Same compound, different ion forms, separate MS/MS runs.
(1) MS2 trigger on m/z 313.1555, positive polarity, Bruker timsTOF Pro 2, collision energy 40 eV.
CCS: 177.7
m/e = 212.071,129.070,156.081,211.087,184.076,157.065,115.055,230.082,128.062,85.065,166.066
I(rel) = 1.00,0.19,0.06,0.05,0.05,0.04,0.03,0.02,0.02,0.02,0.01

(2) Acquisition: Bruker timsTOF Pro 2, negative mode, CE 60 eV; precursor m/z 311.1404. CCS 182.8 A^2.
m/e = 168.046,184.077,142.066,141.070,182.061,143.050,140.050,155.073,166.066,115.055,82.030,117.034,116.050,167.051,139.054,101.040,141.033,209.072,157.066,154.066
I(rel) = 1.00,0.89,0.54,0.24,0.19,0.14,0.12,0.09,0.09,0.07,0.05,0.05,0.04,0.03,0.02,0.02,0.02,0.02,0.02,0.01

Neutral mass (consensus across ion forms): 312.1482 from 313.1555 as [M+H]+; 312.1477 from 311.1404 as [M-H]-
Q: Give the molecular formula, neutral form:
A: C18H20N2O3
Q: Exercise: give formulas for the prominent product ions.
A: from the [M-H]- precursor, 184.077 C12H10NO-, 182.061 C12H8NO-, 168.046 C11H6NO-, 142.066 C10H8N-, 140.050 C10H6N-
Q: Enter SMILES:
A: Cc1[nH]c(=O)c(C(=O)NCC2CCCO2)cc1-c1ccccc1
